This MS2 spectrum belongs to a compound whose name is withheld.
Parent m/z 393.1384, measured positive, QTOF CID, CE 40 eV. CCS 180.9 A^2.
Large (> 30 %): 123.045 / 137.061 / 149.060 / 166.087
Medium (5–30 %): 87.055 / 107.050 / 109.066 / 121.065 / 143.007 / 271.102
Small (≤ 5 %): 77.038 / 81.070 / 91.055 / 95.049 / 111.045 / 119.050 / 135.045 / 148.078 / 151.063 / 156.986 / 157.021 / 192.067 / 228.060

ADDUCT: [M+H]+
DIAGNOSTIC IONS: 107.050 = hydroxybenzyl
FORMULA: C20H22ClFN2O3
GROUPS: phenol; urea; benzene ring; aryl fluoride; aryl chloride
SMILES: CC(C)(CNC(=O)N1CCOc2cc(O)ccc2C1)c1cccc(Cl)c1F
NAME: N-[2-(3-chloro-2-fluorophenyl)-2-methylpropyl]-8-hydroxy-2,3,4,5-tetrahydro-1,4-benzoxazepine-4-carboxamide
